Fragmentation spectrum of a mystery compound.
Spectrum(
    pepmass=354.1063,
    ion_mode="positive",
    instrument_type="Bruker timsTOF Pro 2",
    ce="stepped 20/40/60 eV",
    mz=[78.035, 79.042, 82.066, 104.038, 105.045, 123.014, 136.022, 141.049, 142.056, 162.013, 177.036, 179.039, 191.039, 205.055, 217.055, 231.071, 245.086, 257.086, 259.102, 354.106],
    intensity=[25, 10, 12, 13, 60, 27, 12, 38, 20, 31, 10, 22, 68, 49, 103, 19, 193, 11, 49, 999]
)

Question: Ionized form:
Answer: [M+H]+
Question: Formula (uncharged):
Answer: C14H19N5O2S2
Question: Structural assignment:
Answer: CS(=O)(=O)NCC1CCCN(c2nnc(-c3ccccn3)s2)C1
